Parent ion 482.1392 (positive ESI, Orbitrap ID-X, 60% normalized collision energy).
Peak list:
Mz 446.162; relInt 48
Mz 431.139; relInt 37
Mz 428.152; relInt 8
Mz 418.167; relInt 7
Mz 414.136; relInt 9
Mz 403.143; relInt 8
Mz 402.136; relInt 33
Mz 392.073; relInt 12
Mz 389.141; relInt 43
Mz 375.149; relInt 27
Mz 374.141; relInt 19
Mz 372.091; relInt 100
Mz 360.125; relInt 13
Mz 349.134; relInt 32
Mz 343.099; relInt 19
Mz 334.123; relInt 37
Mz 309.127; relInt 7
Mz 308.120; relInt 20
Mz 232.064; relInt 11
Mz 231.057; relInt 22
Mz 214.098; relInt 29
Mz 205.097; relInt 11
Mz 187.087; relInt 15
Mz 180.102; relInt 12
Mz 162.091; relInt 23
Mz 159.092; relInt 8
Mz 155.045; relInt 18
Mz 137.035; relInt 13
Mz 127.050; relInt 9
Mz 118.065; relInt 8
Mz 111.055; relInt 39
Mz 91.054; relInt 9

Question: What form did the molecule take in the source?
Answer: [M+H]+
Question: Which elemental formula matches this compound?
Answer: C24H21ClFN5O3
Question: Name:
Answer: nedisertib
Question: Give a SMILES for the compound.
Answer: COc1ccc(C(O)c2cc(-c3ncnc4cc(N5CCOCC5)ccc34)c(F)cc2Cl)nn1
